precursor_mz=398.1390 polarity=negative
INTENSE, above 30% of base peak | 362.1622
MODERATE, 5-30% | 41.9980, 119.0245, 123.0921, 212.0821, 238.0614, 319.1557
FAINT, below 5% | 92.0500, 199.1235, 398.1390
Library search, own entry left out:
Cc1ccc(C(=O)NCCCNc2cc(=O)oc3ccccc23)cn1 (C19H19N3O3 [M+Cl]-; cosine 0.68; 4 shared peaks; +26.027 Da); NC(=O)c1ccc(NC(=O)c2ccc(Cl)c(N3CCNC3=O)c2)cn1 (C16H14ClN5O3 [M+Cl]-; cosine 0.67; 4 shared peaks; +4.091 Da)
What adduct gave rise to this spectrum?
[M+Cl]-
Neutral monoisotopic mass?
363.1695
Molecular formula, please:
C20H21N5O2
Formula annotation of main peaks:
362.1622 C20H20N5O2-, 238.0614 C13H8N3O2-, 212.0821 C12H10N3O-
Report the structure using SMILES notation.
CC(C)(C)c1cc(C(=O)Nc2cccc(C(=O)Nc3ccncc3)c2)n[nH]1
Instrument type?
Orbitrap ID-X
Energy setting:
stepped or merged NCE 15/20/60
